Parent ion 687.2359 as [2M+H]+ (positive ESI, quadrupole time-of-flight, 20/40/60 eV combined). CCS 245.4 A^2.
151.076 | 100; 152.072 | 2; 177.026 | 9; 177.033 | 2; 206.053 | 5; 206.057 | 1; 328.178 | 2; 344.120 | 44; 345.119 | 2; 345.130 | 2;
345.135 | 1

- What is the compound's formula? C15H16F3N3O3
- Structure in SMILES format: COc1ccc(CNC(=O)c2cnn(CC(F)(F)F)c2)cc1OC
- Proper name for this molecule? N-[(3,4-dimethoxyphenyl)methyl]-1-(2,2,2-trifluoroethyl)-1H-pyrazole-4-carboxamide
